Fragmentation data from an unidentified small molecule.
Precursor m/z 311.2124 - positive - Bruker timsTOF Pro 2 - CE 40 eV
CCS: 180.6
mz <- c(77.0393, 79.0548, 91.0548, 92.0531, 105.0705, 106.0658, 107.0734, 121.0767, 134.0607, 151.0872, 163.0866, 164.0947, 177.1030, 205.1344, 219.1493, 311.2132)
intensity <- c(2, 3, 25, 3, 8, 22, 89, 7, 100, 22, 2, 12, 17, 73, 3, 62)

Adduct [M+H]+ -> M = 311.2124 - 1.0073 = 310.2051 Da
Within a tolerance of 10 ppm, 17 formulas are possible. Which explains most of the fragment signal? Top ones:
C17H27FN2O2 -1.7 ppm, 95%
C20H26N2O +2.0 ppm, 95%
C10H24F2N8O +3.3 ppm, 45%
C17H30N2OS -8.9 ppm, 96%
Result: C20H26N2O (+2.0 ppm, RDBE 9). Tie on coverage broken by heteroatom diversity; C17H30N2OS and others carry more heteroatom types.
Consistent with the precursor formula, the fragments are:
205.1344 C12H17N2O+, loss of C8H10
177.1030 C10H13N2O+, loss of C10H14
164.0947 C9H12N2O+, loss of C11H15
151.0872 C8H11N2O+, loss of C12H16
134.0607 C8H8NO+, loss of C12H19N
107.0734 C7H9N+, loss of C13H18NO
106.0658 C7H8N+, loss of C13H19NO
105.0705 C8H9+, loss of C12H18N2O
91.0548 C7H7+, loss of C13H20N2O; benzyl/tropylium
Verdict: Cc1ccc(CC(=O)NCC(Cc2ccccc2)C(C)C)cn1 (formula C20H26N2O).
